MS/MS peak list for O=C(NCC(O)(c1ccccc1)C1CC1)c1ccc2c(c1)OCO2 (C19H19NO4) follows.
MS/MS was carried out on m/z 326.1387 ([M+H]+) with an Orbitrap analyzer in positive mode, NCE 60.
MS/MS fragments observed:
#m/z (Th),Int.
149.0239,100
65.0387,7
121.0288,6
139.0396,6
